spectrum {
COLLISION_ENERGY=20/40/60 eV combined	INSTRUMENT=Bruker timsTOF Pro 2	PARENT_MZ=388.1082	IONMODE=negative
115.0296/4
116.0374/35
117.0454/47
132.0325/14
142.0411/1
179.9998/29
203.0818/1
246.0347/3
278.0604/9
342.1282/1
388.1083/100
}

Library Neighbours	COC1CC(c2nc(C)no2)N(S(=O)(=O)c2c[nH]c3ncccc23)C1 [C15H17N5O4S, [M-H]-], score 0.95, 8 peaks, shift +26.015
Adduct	[M-H]-
Candidate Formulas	C17H19N5O4S (-0.8 ppm), C18H15N9S (-4.2 ppm), C17H24FNO4S2 (+6.2 ppm); 133 CHNOPSFCl formulas within 10 ppm
Formula	C17H19N5O4S
Fragments	278.0604 C12H12N3O3S-; 117.0454 C7H5N2-; 115.0296 C7H3N2-
Groups	methoxy, sulfonamide, pyridine, pyrrolidine
Name	3-cyclopropyl-5-[(2R,4S)-4-methoxy-1-{1H-pyrrolo[2,3-b]pyridine-3-sulfonyl}pyrrolidin-2-yl]-1,2,4-oxadiazole
Smiles	COC1CC(c2nc(C3CC3)no2)N(S(=O)(=O)c2c[nH]c3ncccc23)C1
